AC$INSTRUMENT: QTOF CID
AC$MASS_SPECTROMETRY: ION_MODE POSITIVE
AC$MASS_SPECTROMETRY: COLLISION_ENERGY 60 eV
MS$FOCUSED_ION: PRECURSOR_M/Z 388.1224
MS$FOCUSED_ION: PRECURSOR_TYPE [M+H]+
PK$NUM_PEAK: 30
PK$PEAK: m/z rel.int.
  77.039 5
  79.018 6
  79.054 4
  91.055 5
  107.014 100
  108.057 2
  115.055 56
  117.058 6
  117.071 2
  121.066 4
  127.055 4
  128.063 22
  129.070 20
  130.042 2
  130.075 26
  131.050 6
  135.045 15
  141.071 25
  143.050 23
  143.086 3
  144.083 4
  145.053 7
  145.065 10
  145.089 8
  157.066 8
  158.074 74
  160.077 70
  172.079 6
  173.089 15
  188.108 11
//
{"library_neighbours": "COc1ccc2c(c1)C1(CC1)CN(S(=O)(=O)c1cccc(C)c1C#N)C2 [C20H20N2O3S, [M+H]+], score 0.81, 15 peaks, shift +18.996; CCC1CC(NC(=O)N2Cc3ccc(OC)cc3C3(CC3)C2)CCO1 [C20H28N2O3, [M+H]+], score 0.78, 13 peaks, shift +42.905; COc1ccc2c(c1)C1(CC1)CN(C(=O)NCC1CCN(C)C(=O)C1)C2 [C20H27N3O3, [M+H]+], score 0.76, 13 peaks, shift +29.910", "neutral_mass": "387.1140", "candidate_formulas": "C12H23ClFN5O4S (+2.0 ppm), C20H21NO5S (+2.8 ppm), C21H14FN5O2 (+5.1 ppm), C18H18ClF4N3 (+6.7 ppm), C10H22F4N3O6P (-8.0 ppm); 130 CHNOPSFCl formulas within 10 ppm", "formula": "C20H21NO5S", "precursor_ion": "C20H22NO5S+", "smiles": "COc1ccc2c(c1)C1(CC1)CN(S(=O)(=O)c1cccc3c1OCCO3)C2"}
